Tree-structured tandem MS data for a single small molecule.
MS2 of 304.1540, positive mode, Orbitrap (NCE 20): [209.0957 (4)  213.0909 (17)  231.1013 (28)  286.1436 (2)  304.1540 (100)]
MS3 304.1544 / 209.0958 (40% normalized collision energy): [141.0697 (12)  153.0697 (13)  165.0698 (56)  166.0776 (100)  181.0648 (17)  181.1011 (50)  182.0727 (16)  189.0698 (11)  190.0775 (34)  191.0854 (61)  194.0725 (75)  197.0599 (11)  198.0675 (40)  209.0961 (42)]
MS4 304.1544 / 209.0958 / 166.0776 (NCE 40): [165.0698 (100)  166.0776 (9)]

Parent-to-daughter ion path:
C17H22NO4+, minus C2H9NO3 gives C15H13O+, minus C2H3O gives C13H10+
Adduct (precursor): [M+H]+. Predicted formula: C17H21NO4. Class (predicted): Alkaloids and derivatives / Amaryllidaceae alkaloids. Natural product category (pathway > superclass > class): Alkaloids > Tyrosine alkaloids. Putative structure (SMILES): COc1ccc2c3c1OC1CC(O)C=CC31CC[N+](C)([O-])C2. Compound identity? Galanthamine N-Oxide. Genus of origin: Lycoris.
